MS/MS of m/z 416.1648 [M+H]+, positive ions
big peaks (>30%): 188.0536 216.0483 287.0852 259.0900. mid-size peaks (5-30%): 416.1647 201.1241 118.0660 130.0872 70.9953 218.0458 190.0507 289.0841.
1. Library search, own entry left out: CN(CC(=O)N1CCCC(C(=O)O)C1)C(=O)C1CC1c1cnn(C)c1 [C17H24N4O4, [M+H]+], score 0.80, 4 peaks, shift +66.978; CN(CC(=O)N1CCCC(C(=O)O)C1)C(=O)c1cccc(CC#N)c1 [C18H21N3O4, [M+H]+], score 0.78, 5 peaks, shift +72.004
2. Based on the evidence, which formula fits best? C21H25N3O4S
3. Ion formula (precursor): C21H26N3O4S+
4. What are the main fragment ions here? 287.0852 C15H15N2O2S+, 216.0483 C12H10NOS+, 188.0536 C11H10NS+
5. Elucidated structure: Cc1ccc(-c2nc(CC(=O)N(C)CC(=O)N3CCC(C(=O)O)CC3)cs2)cc1
6. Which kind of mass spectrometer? Bruker timsTOF Pro 2
7. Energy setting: stepped 20/40/60 eV
8. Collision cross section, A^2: 198.5
